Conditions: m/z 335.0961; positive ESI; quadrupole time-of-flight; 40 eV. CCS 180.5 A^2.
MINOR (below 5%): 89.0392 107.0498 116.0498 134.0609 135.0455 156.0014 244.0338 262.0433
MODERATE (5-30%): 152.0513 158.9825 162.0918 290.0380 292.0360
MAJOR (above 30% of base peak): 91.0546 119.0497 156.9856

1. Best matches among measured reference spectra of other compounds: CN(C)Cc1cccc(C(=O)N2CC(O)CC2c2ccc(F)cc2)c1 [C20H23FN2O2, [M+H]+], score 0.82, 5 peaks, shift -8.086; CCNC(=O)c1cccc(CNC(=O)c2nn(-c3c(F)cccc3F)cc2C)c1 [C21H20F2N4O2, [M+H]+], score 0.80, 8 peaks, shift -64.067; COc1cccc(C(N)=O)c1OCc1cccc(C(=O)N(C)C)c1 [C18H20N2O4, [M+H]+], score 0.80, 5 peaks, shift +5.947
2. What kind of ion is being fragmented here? [M+H]+
3. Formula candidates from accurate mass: C17H16ClFN2O2 (+1.2 ppm), C15H12F2N4O3 (+3.2 ppm), C10H13ClF2N8O (+5.8 ppm); 85 CHNOPSFCl formulas within 10 ppm
4. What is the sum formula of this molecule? C17H16ClFN2O2
5. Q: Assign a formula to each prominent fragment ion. 290.0380 C15H10ClFNO2+, 156.9856 C7H3ClFO+, 152.0513 C8H7FNO+, 119.0497 C8H7O+, 91.0546 C7H7+
6. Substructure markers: 91.0546 = benzyl/tropylium
7. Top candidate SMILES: CCNC(=O)c1cccc(CNC(=O)c2cc(Cl)ccc2F)c1
